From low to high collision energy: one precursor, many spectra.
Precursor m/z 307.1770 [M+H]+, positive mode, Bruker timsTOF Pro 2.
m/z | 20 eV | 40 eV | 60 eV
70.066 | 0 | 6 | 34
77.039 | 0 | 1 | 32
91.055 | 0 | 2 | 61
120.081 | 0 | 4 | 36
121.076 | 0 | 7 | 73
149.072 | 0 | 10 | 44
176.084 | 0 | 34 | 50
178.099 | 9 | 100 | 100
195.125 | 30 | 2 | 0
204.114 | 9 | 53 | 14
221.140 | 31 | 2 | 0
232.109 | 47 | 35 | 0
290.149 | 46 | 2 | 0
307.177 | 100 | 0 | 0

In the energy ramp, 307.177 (C15H23N4O3+) starts as the base peak and 178.099 (C9H12N3O+) ends as it.
Formula	C15H22N4O3
Smiles	C=CCOC(C)C(=O)N1CCCC(c2cc(C(N)=O)[nH]n2)C1
